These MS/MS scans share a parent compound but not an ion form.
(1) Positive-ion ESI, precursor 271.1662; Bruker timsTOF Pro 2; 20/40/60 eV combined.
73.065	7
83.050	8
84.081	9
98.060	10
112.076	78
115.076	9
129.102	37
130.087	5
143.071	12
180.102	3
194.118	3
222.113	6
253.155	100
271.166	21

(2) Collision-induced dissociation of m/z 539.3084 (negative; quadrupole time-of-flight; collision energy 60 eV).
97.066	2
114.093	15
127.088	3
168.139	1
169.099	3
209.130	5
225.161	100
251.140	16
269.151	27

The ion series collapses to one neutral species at 270.1589 from 271.1662 as [M+H]+, 270.1578 from 539.3084 as [2M-H]-.
Question: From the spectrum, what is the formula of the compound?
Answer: C13H22N2O4
Question: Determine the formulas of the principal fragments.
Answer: from the [M+H]+ precursor, 253.155 C13H21N2O3+, 143.071 C7H11O3+, 129.102 C6H13N2O+, 112.076 C6H10NO+, 98.060 C5H8NO+
Question: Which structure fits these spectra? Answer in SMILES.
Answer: CN1CC(NC(=O)CC(C)(C)CC(=O)O)CCC1=O
Question: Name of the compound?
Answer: 3,3-dimethyl-4-[(1-methyl-6-oxopiperidin-3-yl)carbamoyl]butanoic acid
